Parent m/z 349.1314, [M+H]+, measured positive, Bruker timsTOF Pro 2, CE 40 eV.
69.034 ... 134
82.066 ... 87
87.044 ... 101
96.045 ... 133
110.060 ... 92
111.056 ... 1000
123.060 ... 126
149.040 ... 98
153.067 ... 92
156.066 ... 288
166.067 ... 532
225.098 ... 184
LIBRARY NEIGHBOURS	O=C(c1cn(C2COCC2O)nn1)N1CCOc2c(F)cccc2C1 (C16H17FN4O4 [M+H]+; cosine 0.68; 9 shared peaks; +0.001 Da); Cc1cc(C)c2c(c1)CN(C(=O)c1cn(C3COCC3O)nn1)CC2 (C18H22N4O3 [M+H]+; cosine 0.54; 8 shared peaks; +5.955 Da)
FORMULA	C16H17FN4O4
GROUPS	amide; alcohol; benzene ring; aryl fluoride
SMILES	O=C(c1cn(C2COCC2O)nn1)N1CCOc2cccc(F)c2C1
NAME	(3S,4R)-4-[4-(6-fluoro-2,3,4,5-tetrahydro-1,4-benzoxazepine-4-carbonyl)-1H-1,2,3-triazol-1-yl]oxolan-3-ol
